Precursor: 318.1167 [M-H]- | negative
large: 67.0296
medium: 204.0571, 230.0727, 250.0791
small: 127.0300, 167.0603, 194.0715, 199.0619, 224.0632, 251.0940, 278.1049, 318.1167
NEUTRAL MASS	319.1245
FORMULA	C15H15F2N5O
PRECURSOR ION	C15H14F2N5O-
RDBE	10
GROUPS	amide; benzene ring; imidazole; pyrazole
SMILES	CN(CCn1cccn1)C(=O)c1cccc2[nH]c(C(F)F)nc12
INSTRUMENT	Orbitrap ID-X
COLLISION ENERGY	45% (normalized)
